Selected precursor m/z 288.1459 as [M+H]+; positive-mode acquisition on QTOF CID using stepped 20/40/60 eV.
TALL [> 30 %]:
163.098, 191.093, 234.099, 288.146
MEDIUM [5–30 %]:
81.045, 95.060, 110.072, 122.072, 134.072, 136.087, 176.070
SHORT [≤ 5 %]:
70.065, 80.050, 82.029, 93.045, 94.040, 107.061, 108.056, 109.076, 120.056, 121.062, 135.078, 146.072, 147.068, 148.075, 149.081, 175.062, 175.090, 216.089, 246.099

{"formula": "C14H17N5O2", "fragments": "246.099 C11H12N5O2+, 234.099 C10H12N5O2+", "name": "3-(but-2-en-1-yl)-1,6,7-trimethyl-1H,2H,3H,4H,8H-imidazo[1,2-g]purine-2,4-dione", "smiles": "CC=CCn1c(=O)c2c(nc3[nH]c(C)c(C)n32)n(C)c1=O"}
